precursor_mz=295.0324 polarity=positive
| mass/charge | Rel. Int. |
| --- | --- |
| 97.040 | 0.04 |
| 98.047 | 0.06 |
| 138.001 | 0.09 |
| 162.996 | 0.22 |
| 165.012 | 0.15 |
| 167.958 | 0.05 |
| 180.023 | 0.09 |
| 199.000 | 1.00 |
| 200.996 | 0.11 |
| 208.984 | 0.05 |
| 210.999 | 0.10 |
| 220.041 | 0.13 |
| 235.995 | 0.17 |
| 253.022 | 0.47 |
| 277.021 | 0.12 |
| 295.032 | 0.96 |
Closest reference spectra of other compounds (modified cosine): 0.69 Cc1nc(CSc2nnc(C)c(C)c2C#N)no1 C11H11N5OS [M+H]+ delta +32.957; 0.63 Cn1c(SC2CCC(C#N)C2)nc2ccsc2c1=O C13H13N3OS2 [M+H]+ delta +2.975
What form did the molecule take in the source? [M+H]+
What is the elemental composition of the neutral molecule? C11H10N4O2S2
Proposed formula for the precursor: C11H11N4O2S2+
Proposed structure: Cc1nc(CSc2nc3sccc3c(=O)n2C)no1
Instrument: Bruker timsTOF Pro 2
Energy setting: 20 eV
Collision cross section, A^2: 157.5
